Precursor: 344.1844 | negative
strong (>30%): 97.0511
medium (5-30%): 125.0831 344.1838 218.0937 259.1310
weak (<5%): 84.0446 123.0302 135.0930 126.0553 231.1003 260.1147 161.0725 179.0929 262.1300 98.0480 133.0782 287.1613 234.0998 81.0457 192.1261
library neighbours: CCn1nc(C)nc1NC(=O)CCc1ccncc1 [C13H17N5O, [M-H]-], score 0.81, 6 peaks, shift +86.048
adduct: [M-H]-
formula: C16H23N7O2
smiles: CCn1nc(C)nc1NC(=O)C1CCC(=O)N(C)C1c1nccn1C
instrument: Bruker timsTOF Pro 2
collision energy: 40 eV
ccs: 199.0
